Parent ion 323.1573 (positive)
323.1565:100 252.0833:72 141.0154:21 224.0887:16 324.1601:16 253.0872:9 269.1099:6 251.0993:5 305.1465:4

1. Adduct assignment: [M+H]+
2. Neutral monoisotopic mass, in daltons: 322.1493
3. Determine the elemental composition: C17H20F2N2O2
4. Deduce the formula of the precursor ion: C17H21F2N2O2+
5. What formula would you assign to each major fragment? 252.0833 C13H12F2NO2+, 224.0887 C12H12F2NO+, 141.0154 C7H3F2O+
6. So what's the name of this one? N-(cyclopropylmethyl)-1-(3,5-difluorobenzoyl)piperidine-3-carboxamide
7. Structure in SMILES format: c1c(F)cc(C(=O)N2CCCC(C(=O)NCC3CC3)C2)cc1F
8. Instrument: Bruker timsTOF Pro 2
9. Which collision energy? 20 eV
